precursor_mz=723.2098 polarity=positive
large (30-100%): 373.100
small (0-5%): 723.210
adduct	[2M+Na]+
neutral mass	350.1100
formula	C17H19FN2O3S
instrument	Bruker timsTOF Pro 2
collision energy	20 eV
ccs	254.2
